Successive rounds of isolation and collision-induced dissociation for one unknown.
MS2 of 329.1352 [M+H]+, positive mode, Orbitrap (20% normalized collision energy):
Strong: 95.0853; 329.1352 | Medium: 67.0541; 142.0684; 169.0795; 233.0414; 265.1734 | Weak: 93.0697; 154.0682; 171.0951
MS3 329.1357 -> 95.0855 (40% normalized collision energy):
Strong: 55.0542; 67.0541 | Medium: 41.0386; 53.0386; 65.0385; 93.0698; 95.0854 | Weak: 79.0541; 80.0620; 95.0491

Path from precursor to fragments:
C15H25N2O2S2+ -(C8H14N2O2S2)-> C7H11+
formula: C15H24N2O2S2
smiles: CC(C)c1nc(CCNS(=O)(=O)CC2CC3(CC3)C2)cs1
